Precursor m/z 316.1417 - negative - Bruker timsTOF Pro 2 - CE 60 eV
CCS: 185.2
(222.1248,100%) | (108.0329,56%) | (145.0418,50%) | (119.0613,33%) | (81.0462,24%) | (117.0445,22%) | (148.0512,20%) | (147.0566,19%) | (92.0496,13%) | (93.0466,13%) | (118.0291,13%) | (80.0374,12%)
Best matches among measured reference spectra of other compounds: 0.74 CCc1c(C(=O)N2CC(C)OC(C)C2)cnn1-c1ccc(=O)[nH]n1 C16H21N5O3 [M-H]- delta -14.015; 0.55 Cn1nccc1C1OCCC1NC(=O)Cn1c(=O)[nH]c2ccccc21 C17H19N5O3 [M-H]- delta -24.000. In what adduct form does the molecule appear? [M-H]-. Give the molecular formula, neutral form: C15H19N5O3. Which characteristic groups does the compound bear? amide, morpholine, pyrazole. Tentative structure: CCC1CN(C(=O)c2cnn(-c3ccc(=O)[nH]n3)c2C)CCO1.
